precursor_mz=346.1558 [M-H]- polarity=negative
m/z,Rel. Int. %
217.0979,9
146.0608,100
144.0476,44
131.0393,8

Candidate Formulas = C21H21N3O2 (-0.9 ppm), C12H28Cl2FN5O (-7.0 ppm), C13H22FN5O5 (+7.4 ppm); 47 CHNOPSFCl formulas within 10 ppm
Formula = C21H21N3O2
Smiles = [nH]1cc(CN(CC)C(=O)CC2C(=O)Nc3ccccc32)c2ccccc12
Instrument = Bruker timsTOF Pro 2
Collision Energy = 40 eV
Ccs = 184.5
